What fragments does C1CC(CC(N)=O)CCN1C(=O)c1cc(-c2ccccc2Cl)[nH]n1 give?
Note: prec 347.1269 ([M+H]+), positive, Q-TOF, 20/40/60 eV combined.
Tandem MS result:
82.0654 (4), 122.9999 (3), 126.0921 (11), 149.0161 (9), 150.0112 (25), 205.0172 (100), 330.1008 (15), 347.1275 (56)
CCS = 184.8
